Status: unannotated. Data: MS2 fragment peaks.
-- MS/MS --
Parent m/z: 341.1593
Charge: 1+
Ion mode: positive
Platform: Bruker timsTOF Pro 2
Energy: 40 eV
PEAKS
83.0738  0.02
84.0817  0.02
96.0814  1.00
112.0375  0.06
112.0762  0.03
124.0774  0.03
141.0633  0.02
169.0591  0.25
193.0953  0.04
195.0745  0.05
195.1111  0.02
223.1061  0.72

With [M+H]+ as the ion type, we get M = 341.1593 - 1.0073 = 340.1520.
Mass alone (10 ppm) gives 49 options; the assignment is C16H19F3N4O, error +2.7 ppm, RDBE 8.
Main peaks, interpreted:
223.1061 C9H14F3N2O+, loss of C7H6N2
195.0745 C7H10F3N2O+, loss of C9H10N2
193.0953 C8H12F3N2+, loss of C8H8N2O
169.0591 C5H8F3N2O+, loss of C11H12N2
112.0762 C6H10NO+, loss of C10H10F3N3
112.0375 C3H5F3N+, loss of C13H15N3O
96.0814 C6H10N+, loss of C10H10F3N3O
Possible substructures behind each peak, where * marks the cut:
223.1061 *CC1CCCN1CC(=O)NCC(F)(F)F
195.0745 *CCCN(*)CC(=O)NCC(F)(F)F
169.0591 *CN(*)CC(=O)NCC(F)(F)F
112.0762 *C(=O)CN1CCCC1*
All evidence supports C16H19F3N4O with the connectivity O=C(CN1CCCC1Cn1cnc2ccccc21)NCC(F)(F)F.
